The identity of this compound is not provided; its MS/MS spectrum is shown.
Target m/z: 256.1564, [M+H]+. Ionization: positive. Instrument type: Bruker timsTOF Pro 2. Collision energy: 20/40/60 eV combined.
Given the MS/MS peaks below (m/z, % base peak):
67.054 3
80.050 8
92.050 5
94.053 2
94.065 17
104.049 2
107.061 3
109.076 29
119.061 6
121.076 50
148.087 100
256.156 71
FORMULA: C14H17N5
NAME: 5-{5H,6H,7H-cyclopenta[d]pyrimidin-4-yl}-1-methyl-1H,4H,5H,6H,7H-imidazo[4,5-c]pyridine
SMILES: Cn1cnc2c1CCN(c1ncnc3c1CCC3)C2
